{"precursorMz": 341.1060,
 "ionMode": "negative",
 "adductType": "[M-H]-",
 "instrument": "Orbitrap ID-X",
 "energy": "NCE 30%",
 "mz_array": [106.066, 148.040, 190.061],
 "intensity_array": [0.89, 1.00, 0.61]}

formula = C19H19ClN2O2
smiles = C1(NCCc2ccc(Cl)cc2)CC(=O)N(c2ccc(C)cc2)C1=O
name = 3-{[2-(4-chlorophenyl)ethyl]amino}-1-(4-methylphenyl)pyrrolidine-2,5-dione
